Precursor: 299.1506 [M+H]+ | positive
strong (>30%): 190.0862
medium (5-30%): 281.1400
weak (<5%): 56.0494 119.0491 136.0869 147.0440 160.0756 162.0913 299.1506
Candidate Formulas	C8H20ClFN8O (+0.2 ppm), C9H18N10S (-1.1 ppm), C16H18N4O2 (+1.2 ppm), C11H21F3N4S (-1.9 ppm), C11H19ClN8 (+4.0 ppm); 14 CHNOPSFCl formulas within 5 ppm
Formula	C16H18N4O2
Precursor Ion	C16H19N4O2+
Fragments	281.1400 C16H17N4O+; 190.0862 C11H12NO2+; 56.0494 C3H6N+
Smiles	C(CNc1ncc(C)cn1)N1Cc2ccccc2OCC1=O
Instrument	Orbitrap ID-X
Collision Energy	NCE 30%
